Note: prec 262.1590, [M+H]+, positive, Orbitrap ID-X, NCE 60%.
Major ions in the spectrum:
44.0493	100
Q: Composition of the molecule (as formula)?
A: C19H19N
Q: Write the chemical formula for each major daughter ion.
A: 44.0493 C2H6N+
Q: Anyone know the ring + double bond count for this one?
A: 11
Q: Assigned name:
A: Setiptiline
Q: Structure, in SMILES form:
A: CN1CCC2=C(C1)c1ccccc1Cc1ccccc12
